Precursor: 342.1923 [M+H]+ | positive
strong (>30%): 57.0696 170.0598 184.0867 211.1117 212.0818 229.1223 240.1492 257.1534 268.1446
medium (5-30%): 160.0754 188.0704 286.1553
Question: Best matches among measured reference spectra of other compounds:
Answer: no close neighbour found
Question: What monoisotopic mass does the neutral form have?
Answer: 341.1852
Question: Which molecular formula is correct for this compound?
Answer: C18H23N5O2
Question: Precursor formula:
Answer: C18H24N5O2+
Question: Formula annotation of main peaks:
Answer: 229.1223 C15H17O2+, 184.0867 C11H10N3+, 57.0696 C4H9+
Question: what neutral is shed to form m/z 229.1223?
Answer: C3H7N5
Question: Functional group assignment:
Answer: ester, benzene ring
Question: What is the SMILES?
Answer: CCOC(=O)C1=C(C)Nc2nnnn2C1c1ccc(C(C)(C)C)cc1
Question: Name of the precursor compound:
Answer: ethyl 7-(4-tert-butylphenyl)-5-methyl-4,7-dihydrotetraazolo[1,5-a]pyrimidine-6-carboxylate
Question: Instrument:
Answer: Orbitrap ID-X
Question: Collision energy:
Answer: 30% (normalized)
